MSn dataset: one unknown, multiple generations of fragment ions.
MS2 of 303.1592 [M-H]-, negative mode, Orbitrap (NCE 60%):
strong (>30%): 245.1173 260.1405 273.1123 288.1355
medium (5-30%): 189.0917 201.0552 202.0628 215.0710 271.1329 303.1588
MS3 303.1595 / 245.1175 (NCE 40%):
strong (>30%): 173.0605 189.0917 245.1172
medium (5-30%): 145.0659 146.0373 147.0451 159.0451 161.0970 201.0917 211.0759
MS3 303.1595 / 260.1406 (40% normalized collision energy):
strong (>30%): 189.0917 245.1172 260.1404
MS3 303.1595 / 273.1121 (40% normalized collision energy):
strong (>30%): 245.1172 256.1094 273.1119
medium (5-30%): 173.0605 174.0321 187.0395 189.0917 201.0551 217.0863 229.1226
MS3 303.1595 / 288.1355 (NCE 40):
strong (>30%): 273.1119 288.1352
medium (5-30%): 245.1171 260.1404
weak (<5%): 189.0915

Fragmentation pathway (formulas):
C18H23O4-, minus C3H6O gives C15H17O3-
C18H23O4-, minus C2H3O gives C16H20O3-
C18H23O4-, minus C2H6 gives C16H17O4-
C18H23O4-, minus CH3 gives C17H20O4-
formula: C18H24O4
class: Lipids and lipid-like molecules > Prenol lipids > Diterpenoids
np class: Terpenoids / Diterpenoids / Podocarpane diterpenoids
smiles: COc1cc2c(cc1O)C1(C)CCC(O)C(C)(C)C1CC2=O
name: 2,6-dihydroxy-7-methoxy-1,1,4a-trimethyl-3,4,10,10a-tetrahydro-2H-phenanthren-9-one
reported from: Azadirachta indica
